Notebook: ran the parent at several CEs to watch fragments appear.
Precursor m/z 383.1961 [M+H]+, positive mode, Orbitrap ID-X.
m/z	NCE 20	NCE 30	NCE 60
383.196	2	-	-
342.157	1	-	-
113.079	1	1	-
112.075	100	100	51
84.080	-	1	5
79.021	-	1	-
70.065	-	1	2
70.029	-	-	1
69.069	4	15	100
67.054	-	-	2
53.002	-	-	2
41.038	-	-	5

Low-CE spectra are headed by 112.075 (C6H10NO+); high-CE spectra are headed by 69.069 (C5H9+).
FRAGMENTS: 112.075 C6H10NO+; 69.069 C5H9+
FORMULA: C22H26N2O4
SMILES: O=C(Oc1cccc2c(OC(=O)N3CCCCC3)cccc12)N1CCCCC1
NAME: 5-[(piperidin-1-ylcarbonyl)oxy]-1-naphthyl piperidine-1-carboxylate
